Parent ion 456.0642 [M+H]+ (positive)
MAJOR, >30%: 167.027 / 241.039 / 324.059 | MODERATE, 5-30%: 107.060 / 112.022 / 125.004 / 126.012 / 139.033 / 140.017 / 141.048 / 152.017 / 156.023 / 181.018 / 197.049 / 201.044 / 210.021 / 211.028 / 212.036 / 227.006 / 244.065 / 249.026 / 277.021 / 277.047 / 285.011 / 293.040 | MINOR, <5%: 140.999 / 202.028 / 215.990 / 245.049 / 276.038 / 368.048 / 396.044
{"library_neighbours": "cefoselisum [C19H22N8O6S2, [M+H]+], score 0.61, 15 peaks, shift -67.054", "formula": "C16H17N5O7S2", "fragments": "324.059 C12H14N5O2S2+; 285.011 C9H9N4O3S2+; 241.039 C8H9N4O3S+; 167.027 C7H7N2OS+; 156.023 C5H6N3OS+; 152.017 C7H6NOS+; 126.012 C4H4N3S+; 112.022 C5H6NS+", "class": "Organoheterocyclic compounds > Lactams > Beta lactams", "np_class": "Amino acids and Peptides; β-lactams; Cephalosporins", "groups": "carboxylic acid, ester, amide, lactam, thioether, thiazole", "smiles": "CON=C(C(=O)NC1C(=O)N2C(C(=O)O)=C(COC(C)=O)CSC12)c1csc(N)n1", "name": "cefotaxime", "reported_from": "Melodinus khasianus, Melodinus cochinchinensis", "instrument": "Orbitrap ID-X", "collision_energy": "NCE 20%"}
